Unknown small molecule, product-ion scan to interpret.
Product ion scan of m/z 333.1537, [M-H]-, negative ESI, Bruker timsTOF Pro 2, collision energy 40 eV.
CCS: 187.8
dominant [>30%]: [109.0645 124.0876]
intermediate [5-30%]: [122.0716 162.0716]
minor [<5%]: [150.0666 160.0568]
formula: C17H20F2N4O
smiles: CCc1cc(NC(=O)N2CCC(c3c(F)cccc3F)C2)n(C)n1
